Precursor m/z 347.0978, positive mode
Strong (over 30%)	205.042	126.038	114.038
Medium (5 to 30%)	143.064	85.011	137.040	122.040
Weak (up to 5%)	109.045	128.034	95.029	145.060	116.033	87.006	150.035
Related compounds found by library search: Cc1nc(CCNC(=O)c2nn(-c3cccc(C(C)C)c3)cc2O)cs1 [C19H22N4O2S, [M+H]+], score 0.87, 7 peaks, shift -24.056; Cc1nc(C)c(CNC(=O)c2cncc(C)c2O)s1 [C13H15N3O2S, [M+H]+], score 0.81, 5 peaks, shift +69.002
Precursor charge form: [M+H]+
What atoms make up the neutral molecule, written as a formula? C16H15FN4O2S
Sum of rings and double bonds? 11
Top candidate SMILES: Cc1nc(CCNC(=O)c2nn(-c3ccc(F)cc3)cc2O)cs1
MS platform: Bruker timsTOF Pro 2
CE: 40 eV
CCS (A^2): 184.0
